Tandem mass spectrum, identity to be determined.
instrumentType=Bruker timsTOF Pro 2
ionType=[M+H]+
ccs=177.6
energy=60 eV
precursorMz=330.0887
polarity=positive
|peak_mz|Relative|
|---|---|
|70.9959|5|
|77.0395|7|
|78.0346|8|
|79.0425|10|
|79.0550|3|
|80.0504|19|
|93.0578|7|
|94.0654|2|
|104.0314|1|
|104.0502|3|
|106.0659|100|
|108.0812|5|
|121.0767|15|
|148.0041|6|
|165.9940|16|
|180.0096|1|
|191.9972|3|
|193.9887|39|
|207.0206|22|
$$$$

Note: [M+H]+ assumed; M = 330.0887 - 1.0073 = 329.0814 Da.
At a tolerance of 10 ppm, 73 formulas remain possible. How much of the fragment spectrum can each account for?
C14H14F3N3OS +1.4 ppm, 100%
C12H11N9OS +2.1 ppm, 100%
C13H13F2N3O5 -2.7 ppm, 100%
The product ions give C14H14F3N3OS and C12H11N9OS the same support; formula: C14H14F3N3OS (+1.4 ppm, RDBE 8).
The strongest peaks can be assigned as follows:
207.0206 C7H6F3N2S+, loss of C7H9NO
193.9887 C6H3F3NOS+, loss of C8H12N2
165.9940 C5H3F3NS+, loss of C9H12N2O
108.0812 C7H10N+, loss of C7H5F3N2OS
93.0578 C6H7N+, loss of C8H8F3N2OS
Each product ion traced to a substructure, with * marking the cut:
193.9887 *C(=O)c1sc(C(F)(F)F)nc1C
165.9940 *c1sc(C(F)(F)F)nc1C
108.0812 *C(C)c1cccnc1
93.0578 *C(*)c1cccnc1
Verdict: Cc1nc(C(F)(F)F)sc1C(=O)N(C)C(C)c1cccnc1 (formula C14H14F3N3OS).
